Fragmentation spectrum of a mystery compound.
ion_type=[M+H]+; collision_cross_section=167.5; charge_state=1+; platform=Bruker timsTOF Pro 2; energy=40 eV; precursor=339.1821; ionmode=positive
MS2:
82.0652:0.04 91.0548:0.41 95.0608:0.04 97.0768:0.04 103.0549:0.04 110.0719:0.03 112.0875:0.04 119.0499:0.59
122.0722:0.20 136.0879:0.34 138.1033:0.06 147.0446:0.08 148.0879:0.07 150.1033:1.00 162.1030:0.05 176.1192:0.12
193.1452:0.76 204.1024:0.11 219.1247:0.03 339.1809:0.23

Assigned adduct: [M+H]+. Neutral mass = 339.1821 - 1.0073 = 338.1748 Da.
Within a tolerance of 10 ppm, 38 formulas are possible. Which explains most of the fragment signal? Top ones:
C12H22N10S -0.4 ppm, 100%
C19H22N4O2 +1.6 ppm, 100%
C16H23FN4O3 -1.8 ppm, 100%
C14H23ClN8 +4.1 ppm, 100%
Although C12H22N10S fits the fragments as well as C19H22N4O2 does, the formula is C19H22N4O2 (+1.6 ppm, RDBE 11).
Product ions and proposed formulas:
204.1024 C12H14NO2+, loss of C7H9N3
193.1452 C10H17N4+, loss of C9H6O2
176.1192 C10H14N3+, loss of C9H9NO2
150.1033 C8H12N3+, loss of C11H11NO2
147.0446 C9H7O2+, loss of C10H16N4
136.0879 C7H10N3+, loss of C12H13NO2
122.0722 C6H8N3+, loss of C13H15NO2
119.0499 C8H7O+, loss of C11H16N4O
91.0548 C7H7+, loss of C12H16N4O2; benzyl/tropylium
Formula C19H22N4O2 - structure C1CCN(C(=O)C2Cc3ccccc3O2)CCN1c1ccc(C)nn1.
